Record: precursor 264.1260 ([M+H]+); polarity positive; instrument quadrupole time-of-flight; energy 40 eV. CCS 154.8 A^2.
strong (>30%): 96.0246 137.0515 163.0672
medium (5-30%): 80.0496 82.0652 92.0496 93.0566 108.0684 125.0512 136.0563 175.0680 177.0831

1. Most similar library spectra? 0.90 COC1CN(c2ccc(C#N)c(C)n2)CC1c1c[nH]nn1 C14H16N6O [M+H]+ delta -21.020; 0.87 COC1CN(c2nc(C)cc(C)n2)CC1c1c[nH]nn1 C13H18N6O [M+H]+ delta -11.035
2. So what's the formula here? C12H14FN5O
3. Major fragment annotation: 163.0672 C9H8FN2+, 137.0515 C7H6FN2+, 125.0512 C6H6FN2+, 96.0246 C5H3FN+, 80.0496 C5H6N+
4. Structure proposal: COC1CN(c2ncccc2F)CC1c1c[nH]nn1
5. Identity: 3-fluoro-2-[(3S,4S)-3-methoxy-4-(1H-1,2,3-triazol-4-yl)pyrrolidin-1-yl]pyridine
